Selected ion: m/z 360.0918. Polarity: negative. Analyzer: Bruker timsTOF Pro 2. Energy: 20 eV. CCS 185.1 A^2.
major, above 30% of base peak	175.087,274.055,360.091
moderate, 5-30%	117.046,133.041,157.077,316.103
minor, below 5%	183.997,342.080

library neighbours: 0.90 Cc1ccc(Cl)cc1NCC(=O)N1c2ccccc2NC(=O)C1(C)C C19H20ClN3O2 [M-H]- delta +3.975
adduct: [M-H]-
formula: C18H17ClFN3O2
smiles: CC1(C)C(=O)Nc2ccccc2N1C(=O)CNc1ccc(F)c(Cl)c1
